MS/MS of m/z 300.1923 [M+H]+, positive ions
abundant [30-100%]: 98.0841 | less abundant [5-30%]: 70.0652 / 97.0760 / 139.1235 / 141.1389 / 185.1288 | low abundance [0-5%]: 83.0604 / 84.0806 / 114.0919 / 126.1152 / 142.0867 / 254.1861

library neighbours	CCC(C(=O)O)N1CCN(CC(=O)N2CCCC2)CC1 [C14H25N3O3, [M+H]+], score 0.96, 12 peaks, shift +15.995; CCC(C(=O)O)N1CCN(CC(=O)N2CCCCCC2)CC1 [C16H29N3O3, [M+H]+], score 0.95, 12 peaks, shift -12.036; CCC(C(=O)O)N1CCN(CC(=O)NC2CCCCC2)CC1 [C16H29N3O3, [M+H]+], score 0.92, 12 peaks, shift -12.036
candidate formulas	C14H25N3O4 (+1.7 ppm), C9H26ClN7O2 (+4.6 ppm), C8H26N7O3P (+5.2 ppm), C14H26ClN5 (-8.9 ppm); 14 CHNOPSFCl formulas within 10 ppm
formula	C14H25N3O4
precursor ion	C14H26N3O4+
fragments	185.1288 C9H17N2O2+; 139.1235 C8H15N2+; 98.0841 C5H10N2+
smiles	C1CN(C(=O)CN2CCN(C(CC)C(=O)O)CC2)CCO1
name	2-{4-[2-(morpholin-4-yl)-2-oxoethyl]piperazin-1-yl}butanoic acid
instrument	Bruker timsTOF Pro 2
collision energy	40 eV
ccs	173.4
